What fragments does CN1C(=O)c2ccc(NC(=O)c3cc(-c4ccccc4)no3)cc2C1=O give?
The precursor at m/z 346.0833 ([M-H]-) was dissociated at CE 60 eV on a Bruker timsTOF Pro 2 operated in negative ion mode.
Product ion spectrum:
tall [30-100%]: 128.037 / 139.029 [C9H3N2-] / 184.028 [C10H4N2O2-]
medium [5-30%]: 140.037 / 156.032 / 172.039 / 199.053 [C11H7N2O2-]
short [0-5%]: 160.028 [C8H4N2O2-]
Ion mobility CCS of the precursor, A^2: 187.1
